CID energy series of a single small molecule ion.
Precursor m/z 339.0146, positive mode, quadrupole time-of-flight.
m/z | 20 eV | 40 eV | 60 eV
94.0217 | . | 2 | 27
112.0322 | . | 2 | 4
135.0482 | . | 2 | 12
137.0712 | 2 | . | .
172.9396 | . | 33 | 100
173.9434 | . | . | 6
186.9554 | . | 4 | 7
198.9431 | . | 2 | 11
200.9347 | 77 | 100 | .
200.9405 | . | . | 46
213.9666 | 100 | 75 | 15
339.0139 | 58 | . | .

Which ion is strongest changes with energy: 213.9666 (C8H6BrFN+) at the low end, 172.9396 (C6H3BrF+) at the high end.
Question: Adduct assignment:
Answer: [M+H]+
Question: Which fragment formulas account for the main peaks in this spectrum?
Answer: 213.9666 C8H6BrFN+; 200.9347 C7H3BrFO+; 198.9431 C7H3BrFN+; 172.9396 C6H3BrF+; 135.0482 C8H6FN+; 94.0217 C6H3F+
Question: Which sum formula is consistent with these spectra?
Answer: C14H12BrFN2O2
Question: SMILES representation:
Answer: COc1cccnc1N(C)C(=O)c1cc(F)ccc1Br
